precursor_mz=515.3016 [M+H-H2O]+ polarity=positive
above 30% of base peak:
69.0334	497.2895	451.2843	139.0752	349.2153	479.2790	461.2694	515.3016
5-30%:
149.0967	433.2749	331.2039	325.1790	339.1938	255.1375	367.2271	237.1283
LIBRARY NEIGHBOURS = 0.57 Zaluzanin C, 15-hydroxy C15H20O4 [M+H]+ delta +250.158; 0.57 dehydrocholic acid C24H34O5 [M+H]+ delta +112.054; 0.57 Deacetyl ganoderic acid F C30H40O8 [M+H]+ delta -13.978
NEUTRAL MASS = 532.3036
CANDIDATE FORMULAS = C28H41FN4O5 (-2.3 ppm), C30H44O8 (+2.4 ppm), C21H41FN10O3S (-3.6 ppm), C24H45FN6O2S2 (+3.7 ppm); 98 CHNOPSFCl formulas within 5 ppm
FORMULA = C30H44O8
PRECURSOR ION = C30H43O7+
FRAGMENTS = 497.2895 C30H41O6+, 479.2790 C30H39O5+, 461.2694 C30H37O4+, 451.2843 C29H39O4+, 349.2153 C24H29O2+, 149.0967 C10H13O+, 139.0752 C8H11O2+, 69.0334 C4H5O+
NEUTRAL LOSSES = H2O (water) to 497.2895; H4O2 (two waters) to 479.2790
NP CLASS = Terpenoids; Triterpenoids; Lanostane, Tirucallane and Euphane triterpenoids
SMILES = C12(C)CCC(O)C(C)(C)C1CC(O)C1=C2C(=O)C(O)C2(C)C(C(C)CC(=O)CC(C)C(=O)O)CC(=O)C12C
NAME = Ganoderic Acid G
MAIN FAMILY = Ganodermataceae
INSTRUMENT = Orbitrap ID-X, MSn scans merged into one pseudo-MS2
COLLISION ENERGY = stepped or merged NCE 20/30/40/60
